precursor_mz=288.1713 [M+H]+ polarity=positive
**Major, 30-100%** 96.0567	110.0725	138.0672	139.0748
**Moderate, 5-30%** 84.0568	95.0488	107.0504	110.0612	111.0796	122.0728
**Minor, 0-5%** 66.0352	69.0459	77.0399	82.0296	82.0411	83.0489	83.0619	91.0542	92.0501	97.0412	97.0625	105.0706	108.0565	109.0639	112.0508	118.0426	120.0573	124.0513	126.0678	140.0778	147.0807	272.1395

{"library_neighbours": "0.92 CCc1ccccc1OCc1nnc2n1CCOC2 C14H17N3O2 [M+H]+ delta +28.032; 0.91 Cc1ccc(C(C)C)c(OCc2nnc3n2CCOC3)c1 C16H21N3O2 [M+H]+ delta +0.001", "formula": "C16H21N3O2", "smiles": "CC(C)(C)c1ccc(OCc2nnc3n2CCOC3)cc1", "instrument": "Bruker timsTOF Pro 2", "collision_energy": "60 eV", "ccs": "176.8"}
